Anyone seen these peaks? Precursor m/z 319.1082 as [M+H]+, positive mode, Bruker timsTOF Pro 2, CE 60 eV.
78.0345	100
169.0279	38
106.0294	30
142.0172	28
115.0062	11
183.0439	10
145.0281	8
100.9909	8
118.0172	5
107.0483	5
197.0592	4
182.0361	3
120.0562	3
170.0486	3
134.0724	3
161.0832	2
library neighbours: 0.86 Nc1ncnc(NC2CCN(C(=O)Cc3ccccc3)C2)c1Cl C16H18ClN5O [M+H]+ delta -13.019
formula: C14H15ClN6O
fragments: 169.0279 C6H6ClN4+, 106.0294 C6H4NO+, 78.0345 C5H4N+
smiles: Nc1ncnc(NC2CCN(C(=O)c3cccnc3)C2)c1Cl
